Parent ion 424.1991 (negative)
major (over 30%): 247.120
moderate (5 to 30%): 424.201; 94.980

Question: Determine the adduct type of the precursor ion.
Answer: [M-H]-
Question: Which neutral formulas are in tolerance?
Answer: C22H27N5O4 (+0.2 ppm), C14H29ClFN9O3 (-0.5 ppm), C16H36N5O2PS2 (+3.7 ppm), C14H31F4N5O3S (-4.7 ppm); 47 CHNOPSFCl formulas within 5 ppm
Question: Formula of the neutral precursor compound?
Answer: C22H27N5O4
Question: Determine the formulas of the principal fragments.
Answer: 247.120 C12H15N4O2-
Question: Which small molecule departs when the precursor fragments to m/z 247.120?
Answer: C10H11NO2
Question: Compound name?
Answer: 2-[5,6-DIMETHYL-2-(MORPHOLIN-4-YL)-4-OXO-3H,4H,5H-PYRROLO[3,2-D]PYRIMIDIN-3-YL]-N-(4-ETHOXYPHENYL)ACETAMIDE
Question: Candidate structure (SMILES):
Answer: CCOc1ccc(NC(=O)Cn2c(N3CCOCC3)nc3cc(C)n(C)c3c2=O)cc1
Question: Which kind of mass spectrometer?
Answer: Orbitrap ID-X
Question: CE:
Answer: NCE 20
